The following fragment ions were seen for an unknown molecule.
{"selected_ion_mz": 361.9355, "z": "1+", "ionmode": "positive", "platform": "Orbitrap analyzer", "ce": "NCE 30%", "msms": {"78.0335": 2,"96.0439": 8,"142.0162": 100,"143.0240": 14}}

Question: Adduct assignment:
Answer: [M+H]+
Question: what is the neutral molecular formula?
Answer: C11H9BrClN3O2S
Question: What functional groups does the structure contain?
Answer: aniline nitrogen, sulfonamide, benzene ring, pyridine, aryl chloride, aryl bromide
Question: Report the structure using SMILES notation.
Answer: O=S(=O)(NNc1cccc(Cl)n1)c1ccc(Br)cc1
Question: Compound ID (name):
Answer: 4-bromo-N'-(6-chloro-2-pyridinyl)benzenesulfonohydrazide
